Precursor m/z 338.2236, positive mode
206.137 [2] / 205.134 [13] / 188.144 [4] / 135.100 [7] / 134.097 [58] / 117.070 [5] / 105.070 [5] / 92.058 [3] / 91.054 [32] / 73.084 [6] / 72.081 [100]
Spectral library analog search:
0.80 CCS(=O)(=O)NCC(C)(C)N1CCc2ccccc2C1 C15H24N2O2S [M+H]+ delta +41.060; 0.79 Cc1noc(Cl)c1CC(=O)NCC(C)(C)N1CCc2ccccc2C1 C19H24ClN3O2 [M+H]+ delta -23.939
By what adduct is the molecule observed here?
[M+H]+
Top-ranked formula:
C21H27N3O
Which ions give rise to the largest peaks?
134.097 C9H12N+; 91.054 C7H7+; 72.081 C4H10N+
SMILES:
CC(C)(CNC(=O)NCc1ccccc1)N1CCc2ccccc2C1
Instrument:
Bruker timsTOF Pro 2
CE:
40 eV
Collision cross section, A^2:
183.1
